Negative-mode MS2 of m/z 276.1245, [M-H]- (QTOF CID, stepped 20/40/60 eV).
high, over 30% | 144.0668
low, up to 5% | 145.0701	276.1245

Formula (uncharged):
C15H19NO4
Annotated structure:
C(=O)(O)C1CN(C(=O)Cc2ccccc2C)CC(C)O1
